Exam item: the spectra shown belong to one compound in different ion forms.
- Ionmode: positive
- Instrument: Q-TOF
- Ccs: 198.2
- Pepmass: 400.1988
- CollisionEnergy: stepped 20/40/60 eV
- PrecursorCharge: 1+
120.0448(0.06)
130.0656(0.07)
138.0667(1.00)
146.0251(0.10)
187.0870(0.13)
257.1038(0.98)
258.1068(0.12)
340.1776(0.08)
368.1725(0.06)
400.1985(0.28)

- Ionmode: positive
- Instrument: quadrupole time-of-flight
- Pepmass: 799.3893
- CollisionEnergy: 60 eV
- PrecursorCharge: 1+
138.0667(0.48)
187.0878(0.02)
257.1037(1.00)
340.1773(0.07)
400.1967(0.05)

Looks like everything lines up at 399.1915 from 400.1988 as [M+H]+, 399.1910 from 799.3893 as [2M+H]+ neutral.
Give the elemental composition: C20H25N5O4. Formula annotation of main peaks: from the [M+H]+ precursor, 340.1776 C18H22N5O2+, 257.1038 C13H13N4O2+, 187.0870 C11H11N2O+, 146.0251 C8H4NO2+, 138.0667 C6H8N3O+. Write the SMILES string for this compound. COC(=O)C1CCCCN1C(=O)c1cccc(NC(=O)CCc2cn(C)nn2)c1.
